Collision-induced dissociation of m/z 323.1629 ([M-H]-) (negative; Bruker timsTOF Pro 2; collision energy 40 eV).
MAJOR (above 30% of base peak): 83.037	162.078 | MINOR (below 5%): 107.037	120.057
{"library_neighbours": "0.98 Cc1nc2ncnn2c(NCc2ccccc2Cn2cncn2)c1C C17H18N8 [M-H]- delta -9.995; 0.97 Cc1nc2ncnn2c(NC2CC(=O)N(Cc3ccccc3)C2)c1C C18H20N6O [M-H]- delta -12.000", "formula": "C17H20N6O", "precursor_ion": "C17H19N6O-", "smiles": "Cc1cccc(C(=O)NCCNc2c(C)c(C)nc3ncnn23)c1"}
